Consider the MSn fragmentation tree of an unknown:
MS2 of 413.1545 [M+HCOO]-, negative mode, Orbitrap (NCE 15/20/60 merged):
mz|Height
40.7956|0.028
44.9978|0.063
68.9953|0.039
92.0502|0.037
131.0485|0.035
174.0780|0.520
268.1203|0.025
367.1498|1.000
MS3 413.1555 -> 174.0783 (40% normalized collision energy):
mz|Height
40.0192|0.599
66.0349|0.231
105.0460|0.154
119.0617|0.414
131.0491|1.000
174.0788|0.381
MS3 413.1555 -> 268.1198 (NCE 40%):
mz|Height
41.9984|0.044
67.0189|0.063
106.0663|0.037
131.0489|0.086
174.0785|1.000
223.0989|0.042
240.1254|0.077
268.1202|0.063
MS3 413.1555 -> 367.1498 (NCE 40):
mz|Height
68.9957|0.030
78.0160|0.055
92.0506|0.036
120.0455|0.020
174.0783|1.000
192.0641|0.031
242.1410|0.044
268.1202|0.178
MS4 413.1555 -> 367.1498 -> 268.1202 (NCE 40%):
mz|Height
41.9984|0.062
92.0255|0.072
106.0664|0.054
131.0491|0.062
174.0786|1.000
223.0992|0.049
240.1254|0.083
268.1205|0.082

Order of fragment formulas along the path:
C17H20F3N6O3- -(C9H12F3NO3)-> C8H8N5-
C17H20F3N6O3- -(C3H6F3NO2)-> C14H14N5O-
C17H20F3N6O3- -(CH2O2)-> C16H18F3N6O- -(C2H4F3N)-> C14H14N5O-
Question: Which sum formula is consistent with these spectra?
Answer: C16H19F3N6O
Question: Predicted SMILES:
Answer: Cn1nccc1-c1ccc(N2CCC(C(=O)NCC(F)(F)F)CC2)nn1
